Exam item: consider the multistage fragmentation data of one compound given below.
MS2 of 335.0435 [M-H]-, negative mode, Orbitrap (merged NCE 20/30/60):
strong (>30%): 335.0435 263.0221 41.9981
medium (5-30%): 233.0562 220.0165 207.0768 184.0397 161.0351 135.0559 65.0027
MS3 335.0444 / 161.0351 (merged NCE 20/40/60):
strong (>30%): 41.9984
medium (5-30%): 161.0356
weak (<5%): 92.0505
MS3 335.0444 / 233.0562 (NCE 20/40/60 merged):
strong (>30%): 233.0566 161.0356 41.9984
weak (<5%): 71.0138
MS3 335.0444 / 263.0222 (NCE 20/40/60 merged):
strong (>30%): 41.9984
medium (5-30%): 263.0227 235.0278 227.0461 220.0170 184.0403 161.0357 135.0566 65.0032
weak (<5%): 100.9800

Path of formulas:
C15H12ClN2O5-, minus C7H7ClO3 gives C8H5N2O2-
C15H12ClN2O5-, minus C4H3ClO gives C11H9N2O4-
C15H12ClN2O5-, minus C3H4O2 gives C12H8ClN2O3-
FORMULA: C15H13ClN2O5
SMILES: O=C(O)CCNC(=O)c1ccc(NC(=O)c2ccc(Cl)o2)cc1
